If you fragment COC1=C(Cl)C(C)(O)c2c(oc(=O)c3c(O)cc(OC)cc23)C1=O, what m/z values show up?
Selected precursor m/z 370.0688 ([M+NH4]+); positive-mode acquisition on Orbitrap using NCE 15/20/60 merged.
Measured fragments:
abundant: 335.0321 [C16H12ClO6+] 353.0425 [C16H14ClO7+] | less abundant: 218.0579 273.0401 [C14H9O6+] 274.0479 292.0137 [C14H9ClO5+] 309.0168 [C14H10ClO6+] 309.0528 [C15H14ClO5+] 317.0661 [C16H13O7+] 337.0110 [C15H10ClO7+] | low abundance: 201.0547 [C12H9O3+] 205.0863 229.0500 [C13H9O4+] 245.0455 [C13H9O5+] 248.9947 [C12H6ClO4+] 259.0597 [C14H11O5+] 272.0315 301.0347 [C15H9O7+] 302.0432 321.0165 [C15H10ClO6+]
